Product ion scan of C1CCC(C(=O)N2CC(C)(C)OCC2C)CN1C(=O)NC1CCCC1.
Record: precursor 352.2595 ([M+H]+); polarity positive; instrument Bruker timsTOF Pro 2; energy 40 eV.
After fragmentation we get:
dominant: 267.1705 [C14H23N2O3+] / 130.1235 [C7H16NO+] / 156.1028 [C8H14NO2+] / 241.1914 [C13H25N2O2+] / 84.0809 [C5H10N+] / 112.0763 [C6H10NO+] / 98.0607 [C5H8NO+] / 142.1236 [C8H16NO+]. intermediate: 155.0818 [C7H11N2O2+] / 223.1439 [C12H19N2O2+] / 239.1759 [C13H23N2O2+] / 212.1650 [C12H22NO2+].
Ion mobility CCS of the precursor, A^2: 192.0
